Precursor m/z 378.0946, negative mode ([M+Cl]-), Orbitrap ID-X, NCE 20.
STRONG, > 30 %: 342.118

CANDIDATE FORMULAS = C12H21N7OS2 (+0.9 ppm), C14H16F3N5O2 (-1.2 ppm), C10H23FN5O3PS (+2.5 ppm), C10H26N5O2PS2 (-3.9 ppm), C17H18FN5S (-4.4 ppm); 29 CHNOPSFCl formulas within 5 ppm
FORMULA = C14H16F3N5O2
NEUTRAL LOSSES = ClH (hydrogen chloride) to 342.118
SMILES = FC(F)(F)c1nc(N2CCOC3(CCCOC3)C2)c2[nH]cnc2n1
